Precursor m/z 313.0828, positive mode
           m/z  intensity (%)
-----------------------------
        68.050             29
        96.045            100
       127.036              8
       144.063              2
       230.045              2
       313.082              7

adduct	[M+H]+
candidate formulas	C14H14F2N2O2S (+3.6 ppm), C19H17ClS (+5.0 ppm), C15H13N4O2P (-6.7 ppm), C9H9FN8O4 (+7.8 ppm); 72 CHNOPSFCl formulas within 10 ppm
formula	C14H14F2N2O2S
fragments	127.036 C7H5F2+, 96.045 C5H6NO+, 68.050 C4H6N+
groups	amide, thioether, benzene ring, aryl fluoride
smiles	Fc1cc(F)cc(CNC(=O)CSCc2conc2C)c1
instrument	Bruker timsTOF Pro 2
collision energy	20/40/60 eV combined
